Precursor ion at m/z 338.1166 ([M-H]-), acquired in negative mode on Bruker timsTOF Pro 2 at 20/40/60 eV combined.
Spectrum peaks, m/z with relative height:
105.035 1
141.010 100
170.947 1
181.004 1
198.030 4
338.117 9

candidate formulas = C16H22FN3S2 (-0.1 ppm), C17H22ClNO4 (+0.4 ppm), C15H27ClFNS2 (-5.5 ppm), C12H22FN3O5S (-7.5 ppm), C16H17N7S (-8.1 ppm); 61 CHNOPSFCl formulas within 10 ppm
formula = C17H22ClNO4
precursor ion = C17H21ClNO4-
rdbe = 7
name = 2-(2-chloro-5-methylphenoxy)-N-[(1R,3R)-3-hydroxy-7-oxaspiro[3.5]nonan-1-yl]acetamide
smiles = Cc1ccc(Cl)c(OCC(=O)NC2CC(O)C23CCOCC3)c1
